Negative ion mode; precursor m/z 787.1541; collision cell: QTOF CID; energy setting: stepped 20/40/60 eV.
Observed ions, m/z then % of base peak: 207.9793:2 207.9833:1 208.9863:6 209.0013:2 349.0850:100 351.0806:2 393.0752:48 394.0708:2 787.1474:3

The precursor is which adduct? [2M-H]-. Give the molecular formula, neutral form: C15H17F3N2O5S.
